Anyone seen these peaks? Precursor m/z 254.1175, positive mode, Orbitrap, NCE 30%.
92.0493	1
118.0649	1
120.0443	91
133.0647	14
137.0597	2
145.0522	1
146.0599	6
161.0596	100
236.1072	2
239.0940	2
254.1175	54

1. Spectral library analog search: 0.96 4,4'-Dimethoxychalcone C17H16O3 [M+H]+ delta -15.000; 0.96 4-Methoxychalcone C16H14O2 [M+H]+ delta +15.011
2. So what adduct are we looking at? [M+H]+
3. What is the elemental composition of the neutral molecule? C16H15NO2
4. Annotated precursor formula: C16H16NO2+
5. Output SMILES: COc1ccc(C=CC(=O)c2ccc(N)cc2)cc1
